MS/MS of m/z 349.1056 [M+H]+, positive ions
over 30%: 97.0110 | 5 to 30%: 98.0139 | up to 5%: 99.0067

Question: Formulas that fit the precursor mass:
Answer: C16H16F4O4 (-0.4 ppm), C12H15F3N6OS (+0.9 ppm), C14H21FN2O3S2 (+1.6 ppm), C9H22ClFN6OS2 (+4.1 ppm); 107 CHNOPSFCl formulas within 10 ppm
Question: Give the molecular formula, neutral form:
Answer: C14H21FN2O3S2
Question: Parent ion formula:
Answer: C14H22FN2O3S2+
Question: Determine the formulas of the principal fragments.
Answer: 97.0110 C5H5S+
Question: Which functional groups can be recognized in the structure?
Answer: amide; sulfone; tertiary amine; pyrrolidine; thiophene
Question: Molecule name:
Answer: N-{[(2S,4S)-4-fluoro-1-[(thiophen-2-yl)methyl]pyrrolidin-2-yl]methyl}-2-methanesulfonyl-N-methylacetamide
Question: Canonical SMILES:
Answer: CN(CC1CC(F)CN1Cc1cccs1)C(=O)CS(C)(=O)=O
Question: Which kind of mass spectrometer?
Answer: Bruker timsTOF Pro 2
Question: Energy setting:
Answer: 60 eV
Question: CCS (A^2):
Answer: 170.9
